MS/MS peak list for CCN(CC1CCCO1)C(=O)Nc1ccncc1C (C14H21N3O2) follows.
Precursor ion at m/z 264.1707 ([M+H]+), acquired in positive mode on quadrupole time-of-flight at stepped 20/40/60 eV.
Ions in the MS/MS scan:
83.050 (4, C5H7O+), 84.082 (2, C5H10N+), 85.066 (3, C5H9O+), 99.069 (3, C5H9NO+), 107.061 (2, C6H7N2+), 110.061 (4, C6H8NO+), 119.025 (2, C6H3N2O+), 128.108 (16, C7H14NO+), 130.123 (44, C7H16NO+), 135.056 (100, C7H7N2O+), 156.103 (18, C8H14NO2+), 264.171 (37, C14H22N3O2+)
Collision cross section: 162.0
